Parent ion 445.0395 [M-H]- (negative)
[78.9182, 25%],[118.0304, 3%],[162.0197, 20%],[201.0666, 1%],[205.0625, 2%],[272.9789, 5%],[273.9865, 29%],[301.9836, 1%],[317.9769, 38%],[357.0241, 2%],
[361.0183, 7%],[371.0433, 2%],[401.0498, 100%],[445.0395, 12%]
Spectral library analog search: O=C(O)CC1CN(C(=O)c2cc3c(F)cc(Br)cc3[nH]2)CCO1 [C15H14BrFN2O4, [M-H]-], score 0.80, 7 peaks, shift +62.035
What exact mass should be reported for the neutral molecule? 446.0477
MolecularFormula: C20H19BrN2O5
Formula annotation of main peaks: 401.0498 C19H18BrN2O3-, 361.0183 C16H14BrN2O3-, 273.9865 C13H9BrNO-, 118.0304 C7H4NO-, 78.9182 Br-
Structure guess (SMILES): O=C(O)CC1CN(C(=O)c2cccc(NC(=O)c3cccc(Br)c3)c2)CCO1
MS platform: Bruker timsTOF Pro 2
Which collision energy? 40 eV
Collision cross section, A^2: 194.2
